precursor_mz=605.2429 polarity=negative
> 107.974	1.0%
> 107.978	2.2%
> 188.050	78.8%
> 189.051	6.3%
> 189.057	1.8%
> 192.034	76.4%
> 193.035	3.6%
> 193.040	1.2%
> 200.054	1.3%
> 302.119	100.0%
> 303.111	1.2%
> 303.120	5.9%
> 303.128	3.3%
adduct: [2M-H]-
neutral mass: 303.1253
formula: C12H21N3O4S
smiles: CC(C)c1nc(S(=O)(=O)NCC(C(=O)O)C(C)C)c[nH]1
name: 3-methyl-2-{[2-(propan-2-yl)-1H-imidazole-4-sulfonamido]methyl}butanoic acid
instrument: Bruker timsTOF Pro 2
collision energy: 40 eV
ccs: 229.2
